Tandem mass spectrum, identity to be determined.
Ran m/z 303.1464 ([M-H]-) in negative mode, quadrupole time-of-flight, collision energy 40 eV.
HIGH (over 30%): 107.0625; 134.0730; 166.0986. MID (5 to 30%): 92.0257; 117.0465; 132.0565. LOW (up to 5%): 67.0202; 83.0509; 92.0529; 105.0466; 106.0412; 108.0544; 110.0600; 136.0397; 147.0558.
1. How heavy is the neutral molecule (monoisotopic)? 304.1535
2. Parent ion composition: C15H19N4O3-
3. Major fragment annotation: 166.0986 C8H12N3O-, 134.0730 C7H8N3-, 132.0565 C7H6N3-, 117.0465 C7H5N2-, 107.0625 C6H7N2-, 105.0466 C6H5N2-, 92.0257 C4H2N3-, 67.0202 C4H3O-
4. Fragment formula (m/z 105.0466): C6H5N2-
5. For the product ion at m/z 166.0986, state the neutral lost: C7H7NO2
6. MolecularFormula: C15H20N4O3
7. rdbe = 8
8. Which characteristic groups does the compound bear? amide, methoxy, pyrrolidine, imidazole
9. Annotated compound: 2-(3,5-dimethyl-1,2-oxazol-4-yl)-1-[(4R)-2-(1H-imidazol-2-yl)-4-methoxypyrrolidin-1-yl]ethan-1-one
10. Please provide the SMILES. COC1CC(c2ncc[nH]2)N(C(=O)Cc2c(C)noc2C)C1
